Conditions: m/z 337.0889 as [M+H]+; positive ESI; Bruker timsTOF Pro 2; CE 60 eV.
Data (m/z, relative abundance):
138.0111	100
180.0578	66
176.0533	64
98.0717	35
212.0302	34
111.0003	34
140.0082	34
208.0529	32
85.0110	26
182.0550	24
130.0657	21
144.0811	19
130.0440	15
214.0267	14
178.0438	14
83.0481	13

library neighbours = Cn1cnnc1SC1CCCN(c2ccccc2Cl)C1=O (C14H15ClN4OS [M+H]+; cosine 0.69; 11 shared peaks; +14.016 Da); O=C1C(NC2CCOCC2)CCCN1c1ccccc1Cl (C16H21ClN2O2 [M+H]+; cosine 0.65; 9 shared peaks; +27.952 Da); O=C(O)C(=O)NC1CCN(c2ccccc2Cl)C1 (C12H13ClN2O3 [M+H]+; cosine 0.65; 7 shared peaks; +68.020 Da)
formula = C15H17ClN4OS
precursor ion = C15H18ClN4OS+
smiles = CCc1nnc(SC2CCCN(c3ccccc3Cl)C2=O)[nH]1
